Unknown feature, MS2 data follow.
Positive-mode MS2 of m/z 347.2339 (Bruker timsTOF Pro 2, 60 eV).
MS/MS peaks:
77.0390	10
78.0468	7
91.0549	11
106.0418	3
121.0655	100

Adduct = [M+H]+
Formula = C20H30N2O3
Name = 1-{4-[(4-methoxyphenyl)methyl]-1,4-diazepan-1-yl}-2-(oxan-2-yl)ethan-1-one
Smiles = COc1ccc(CN2CCCN(C(=O)CC3CCCCO3)CC2)cc1
